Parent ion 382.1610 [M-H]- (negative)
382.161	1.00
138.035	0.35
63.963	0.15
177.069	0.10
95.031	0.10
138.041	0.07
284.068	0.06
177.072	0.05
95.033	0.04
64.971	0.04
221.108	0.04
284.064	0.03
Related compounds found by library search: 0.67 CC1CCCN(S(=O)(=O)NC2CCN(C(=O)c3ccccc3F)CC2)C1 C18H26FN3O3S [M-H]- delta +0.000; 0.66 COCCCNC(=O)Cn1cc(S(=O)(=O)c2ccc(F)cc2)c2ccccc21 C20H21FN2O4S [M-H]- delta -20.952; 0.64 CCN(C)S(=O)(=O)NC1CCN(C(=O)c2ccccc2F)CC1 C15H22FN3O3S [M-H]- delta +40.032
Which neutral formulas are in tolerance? C18H26FN3O3S (+1.0 ppm), C17H28ClF2NO4 (+2.0 ppm), C12H24F2N7O3P (+9.5 ppm); 79 CHNOPSFCl formulas within 10 ppm
Molecular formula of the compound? C18H26FN3O3S
Peak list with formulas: 177.072 C11H10FO-, 95.031 C6H4F-, 64.971 HO2S-, 63.963 O2S-
Notes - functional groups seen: amide, sulfonamide, benzene ring, piperidine, aryl fluoride
Candidate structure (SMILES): CC1CCCCN1S(=O)(=O)NC1CCN(C(=O)c2ccccc2F)CC1
Instrument: Bruker timsTOF Pro 2
Energy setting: 40 eV
CCS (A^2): 194.7
